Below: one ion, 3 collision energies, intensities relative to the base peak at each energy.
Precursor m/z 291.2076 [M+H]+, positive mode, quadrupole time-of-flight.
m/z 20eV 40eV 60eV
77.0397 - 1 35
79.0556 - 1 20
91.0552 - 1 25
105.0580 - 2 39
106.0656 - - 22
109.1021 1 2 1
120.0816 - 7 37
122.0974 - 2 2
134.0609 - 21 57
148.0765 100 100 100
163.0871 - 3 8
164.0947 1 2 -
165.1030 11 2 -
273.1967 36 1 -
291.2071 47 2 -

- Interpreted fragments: 273.1967 C17H25N2O+, 165.1030 C9H13N2O+, 148.0765 C9H10NO+, 134.0609 C8H8NO+, 120.0816 C8H10N+, 106.0656 C7H8N+, 105.0580 C7H7N+, 91.0552 C7H7+
- Formula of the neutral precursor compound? C17H26N2O2
- Annotated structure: CN(C)c1ccc(C(=O)NCC(C)(O)C2CCCC2)cc1
